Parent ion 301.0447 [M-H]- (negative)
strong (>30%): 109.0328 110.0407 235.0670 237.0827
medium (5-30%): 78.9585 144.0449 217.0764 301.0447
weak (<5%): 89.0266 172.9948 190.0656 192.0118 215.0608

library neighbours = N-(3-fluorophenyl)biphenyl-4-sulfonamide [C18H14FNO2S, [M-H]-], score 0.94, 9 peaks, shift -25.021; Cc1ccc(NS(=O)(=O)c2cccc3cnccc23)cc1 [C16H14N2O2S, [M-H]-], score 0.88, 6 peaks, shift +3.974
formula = C15H11FN2O2S
smiles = O=S(=O)(Nc1cccc(F)c1)c1ccc2ncccc2c1
instrument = Orbitrap ID-X
collision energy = NCE 45
